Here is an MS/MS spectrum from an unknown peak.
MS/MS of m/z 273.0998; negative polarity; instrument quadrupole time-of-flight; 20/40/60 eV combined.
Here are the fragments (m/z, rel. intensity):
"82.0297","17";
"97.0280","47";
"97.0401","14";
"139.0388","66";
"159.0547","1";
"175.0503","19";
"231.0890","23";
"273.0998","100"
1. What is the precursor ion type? [M-H]-
2. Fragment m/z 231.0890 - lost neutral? C2H2O
3. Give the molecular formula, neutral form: C13H14N4O3
4. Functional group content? amide; urea; benzene ring
5. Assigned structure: Cc1cc(NC(=O)NCc2cccc(C(N)=O)c2)no1
